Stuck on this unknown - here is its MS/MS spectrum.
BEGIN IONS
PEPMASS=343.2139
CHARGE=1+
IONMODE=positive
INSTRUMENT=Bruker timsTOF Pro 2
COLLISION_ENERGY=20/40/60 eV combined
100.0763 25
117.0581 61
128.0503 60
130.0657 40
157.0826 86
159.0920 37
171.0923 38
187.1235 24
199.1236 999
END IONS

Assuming [M+H]+, what neutral mass results? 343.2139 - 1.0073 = 342.2066 Da.
32 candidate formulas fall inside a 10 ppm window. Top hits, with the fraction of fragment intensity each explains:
C10H28FN8O2P +2.7 ppm, 91%
C19H26N4O2 +3.1 ppm, 94%
C9H24F2N10O2 +4.2 ppm, 86%
C12H23FN10O +7.6 ppm, 93%
C24H26N2 -8.7 ppm, 92%
Record: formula C19H26N4O2; mass accuracy +3.1 ppm; RDBE 9; chosen by fragment support.
Interpretation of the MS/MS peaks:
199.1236 C13H15N2+, loss of C6H12N2O2
171.0923 C11H11N2+, loss of C8H16N2O2
159.0920 C10H11N2+, loss of C9H16N2O2
128.0503 C9H6N+, loss of C10H21N3O2
Conclusion: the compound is COC1CNC(C(=O)NCc2cn(-c3ccccc3)nc2C(C)C)C1, formula C19H26N4O2.
The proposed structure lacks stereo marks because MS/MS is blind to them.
